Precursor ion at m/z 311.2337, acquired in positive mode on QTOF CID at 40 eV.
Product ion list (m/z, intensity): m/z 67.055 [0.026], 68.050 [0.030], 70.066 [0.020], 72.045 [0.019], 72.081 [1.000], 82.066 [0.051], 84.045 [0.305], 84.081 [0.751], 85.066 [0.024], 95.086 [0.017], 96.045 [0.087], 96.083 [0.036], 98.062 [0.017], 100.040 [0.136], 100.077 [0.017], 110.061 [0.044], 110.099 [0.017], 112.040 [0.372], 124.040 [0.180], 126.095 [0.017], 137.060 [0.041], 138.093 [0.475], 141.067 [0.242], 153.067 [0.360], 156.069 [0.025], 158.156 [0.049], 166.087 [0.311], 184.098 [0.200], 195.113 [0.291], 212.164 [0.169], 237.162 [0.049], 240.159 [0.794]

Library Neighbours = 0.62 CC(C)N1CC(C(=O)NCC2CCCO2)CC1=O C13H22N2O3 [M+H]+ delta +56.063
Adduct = [M+H]+
Candidate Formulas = C10H30N8OS (+0.3 ppm), C17H30N2O3 (+2.5 ppm), C15H32F2N2S (+3.2 ppm), C11H31N6O2P (+5.8 ppm), C12H28F2N6O (-9.2 ppm); 11 CHNOPSFCl formulas within 10 ppm
Formula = C17H30N2O3
Groups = amide, lactam, piperidine
Smiles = CC(C)COC1CCN(C(=O)C2CC(=O)N(C(C)C)C2)CC1
